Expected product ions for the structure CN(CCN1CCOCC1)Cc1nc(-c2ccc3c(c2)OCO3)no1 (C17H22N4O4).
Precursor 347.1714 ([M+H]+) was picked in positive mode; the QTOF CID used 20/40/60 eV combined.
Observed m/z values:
> 70.0652(8)
> 72.0809(27)
> 99.0682(11)
> 100.0758(9)
> 114.0917(100)
> 157.1340(32)
> 260.1030(8)
> 347.1718(34)
